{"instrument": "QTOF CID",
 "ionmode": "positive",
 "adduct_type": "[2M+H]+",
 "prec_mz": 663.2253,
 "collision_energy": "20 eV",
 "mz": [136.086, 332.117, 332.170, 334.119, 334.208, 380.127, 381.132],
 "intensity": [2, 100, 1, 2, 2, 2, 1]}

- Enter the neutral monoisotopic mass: 331.1103
- Elemental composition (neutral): C15H17N5O2S
- Number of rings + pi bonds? 10
- Putative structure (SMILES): CN(Cc1nnc(C2CC2)n1C)S(=O)(=O)c1ccccc1C#N
